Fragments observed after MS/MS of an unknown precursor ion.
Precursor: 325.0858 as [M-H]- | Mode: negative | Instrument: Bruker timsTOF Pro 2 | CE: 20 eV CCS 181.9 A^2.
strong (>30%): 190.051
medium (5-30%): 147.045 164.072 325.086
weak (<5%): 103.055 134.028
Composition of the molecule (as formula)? C14H18N2O5S. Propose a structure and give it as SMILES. O=C(O)C(Cc1ccccc1)NC(=O)N1CCS(=O)(=O)CC1. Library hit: (2S)-2-[(1,1-dioxo-1lambda6-thiomorpholine-4-carbonyl)amino]-3-phenylpropanoic acid.
